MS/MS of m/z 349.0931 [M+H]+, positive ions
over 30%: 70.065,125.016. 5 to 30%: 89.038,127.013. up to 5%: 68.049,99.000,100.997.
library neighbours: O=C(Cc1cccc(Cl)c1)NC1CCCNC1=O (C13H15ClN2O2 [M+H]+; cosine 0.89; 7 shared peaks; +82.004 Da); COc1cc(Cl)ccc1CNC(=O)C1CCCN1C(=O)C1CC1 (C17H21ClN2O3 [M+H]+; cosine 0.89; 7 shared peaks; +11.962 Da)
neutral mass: 348.0852
candidate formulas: C15H16ClF3N2O2 (+1.7 ppm), C11H18F2O10 (-2.8 ppm), C14H18ClFN2O5 (-8.6 ppm), C8H15F3N6O4S (+8.8 ppm); 108 CHNOPSFCl formulas within 10 ppm
formula: C15H16ClF3N2O2
fragments: 89.038 C7H5+; 70.065 C4H8N+
smiles: O=C(NCC(F)(F)F)C1CCCN1C(=O)Cc1cccc(Cl)c1
name: 1-[2-(3-chlorophenyl)acetyl]-N-(2,2,2-trifluoroethyl)pyrrolidine-2-carboxamide
instrument: Bruker timsTOF Pro 2
collision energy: 60 eV
ccs: 175.7
